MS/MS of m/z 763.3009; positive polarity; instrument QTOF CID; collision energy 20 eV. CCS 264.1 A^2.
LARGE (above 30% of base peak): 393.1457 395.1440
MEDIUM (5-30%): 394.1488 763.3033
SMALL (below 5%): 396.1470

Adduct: [2M+Na]+
Formula: C20H23ClN4O
